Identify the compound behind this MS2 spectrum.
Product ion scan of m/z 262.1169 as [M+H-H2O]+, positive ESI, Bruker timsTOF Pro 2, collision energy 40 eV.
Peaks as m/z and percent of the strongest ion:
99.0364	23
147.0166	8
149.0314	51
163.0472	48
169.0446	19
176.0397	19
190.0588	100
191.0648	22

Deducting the [M+H-H2O]+ adduct from the precursor gives 262.1169 + 17.0033 = 279.1202 Da.
Against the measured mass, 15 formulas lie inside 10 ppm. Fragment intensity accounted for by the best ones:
C12H20F2NO2P +0.8 ppm, 79%
C11H16F3N3O2 +2.6 ppm, 93%
C9H13N9O2 +3.5 ppm, 85%
C9H21N5OS2 +5.1 ppm, 85%
C8H17N5O6 +8.3 ppm, 90%
With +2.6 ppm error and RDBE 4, C11H16F3N3O2 fits the fragments better than the alternatives.
Explained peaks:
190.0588 C7H7F3N3+, loss of C4H8O
149.0314 C5H4F3N2+, loss of C6H11NO
147.0166 C5H2F3N2+, loss of C6H13NO
Give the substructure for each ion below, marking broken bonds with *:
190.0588 *CN(C)c1nccc(C(F)(F)F)n1
149.0314 *c1nccc(C(F)(F)F)n1
147.0166 *c1nccc(C(F)(F)F)n1
The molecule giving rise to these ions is CN(CC(C)(CO)CO)c1nccc(C(F)(F)F)n1 (C11H16F3N3O2).
